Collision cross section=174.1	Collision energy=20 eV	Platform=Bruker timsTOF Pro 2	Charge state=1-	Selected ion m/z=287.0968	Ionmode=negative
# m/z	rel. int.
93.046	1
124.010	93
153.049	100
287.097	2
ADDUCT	[M-H]-
PRECURSOR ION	C14H15N4OS-
FRAGMENTS	153.049 C7H9N2S-, 124.010 C5H4N2S-
FORMULA	C14H16N4OS
GROUPS	urea, thioether, pyridine
SMILES	CCSc1ccc(NC(=O)NCc2ccccn2)cn1
